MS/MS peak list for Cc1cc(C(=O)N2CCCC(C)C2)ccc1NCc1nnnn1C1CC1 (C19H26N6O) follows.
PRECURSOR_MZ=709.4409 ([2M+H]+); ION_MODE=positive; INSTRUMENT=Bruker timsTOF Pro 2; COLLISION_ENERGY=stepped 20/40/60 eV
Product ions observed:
148.077:31[C9H10NO+] 173.072:20[C10H9N2O+] 245.166:377[C15H21N2O+] 256.120:21[C13H14N5O+] 272.177:125 355.225:999[C19H27N6O+]
Ion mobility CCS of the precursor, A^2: 261.6
